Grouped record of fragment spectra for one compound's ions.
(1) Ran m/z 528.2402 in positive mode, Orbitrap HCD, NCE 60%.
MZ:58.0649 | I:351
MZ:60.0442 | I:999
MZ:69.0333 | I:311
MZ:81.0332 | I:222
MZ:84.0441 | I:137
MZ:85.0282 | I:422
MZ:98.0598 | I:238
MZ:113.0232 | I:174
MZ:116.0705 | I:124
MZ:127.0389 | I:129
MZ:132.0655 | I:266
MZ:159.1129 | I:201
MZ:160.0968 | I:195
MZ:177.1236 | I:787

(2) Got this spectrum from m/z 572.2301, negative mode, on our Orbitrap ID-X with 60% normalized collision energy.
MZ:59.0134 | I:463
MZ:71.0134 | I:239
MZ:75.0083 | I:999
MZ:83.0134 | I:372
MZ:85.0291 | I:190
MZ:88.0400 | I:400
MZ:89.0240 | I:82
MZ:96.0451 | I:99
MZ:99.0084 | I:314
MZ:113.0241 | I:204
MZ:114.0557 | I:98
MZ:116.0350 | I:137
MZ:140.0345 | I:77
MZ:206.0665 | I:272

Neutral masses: 527.2329 from 528.2402 as [M+H]+; 527.2319 from 572.2301 as [M+HCOO]-.
- Write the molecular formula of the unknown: C20H37N3O13
- What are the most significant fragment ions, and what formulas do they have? from the [M+HCOO]- precursor, 99.0084 C4H3O3-; 88.0400 C3H6NO2-; 83.0134 C4H3O2-; 75.0083 C2H3O3-; 59.0134 C2H3O2-
- Name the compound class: Organic oxygen compounds > Organooxygen compounds > Carbohydrates and carbohydrate conjugates
- Identity: hygromycin b
- Structure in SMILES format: CNC1CC(N)C(O)C(OC2OC(CO)C(O)C3OC4(OC(C(N)CO)C(O)C(O)C4O)OC23)C1O
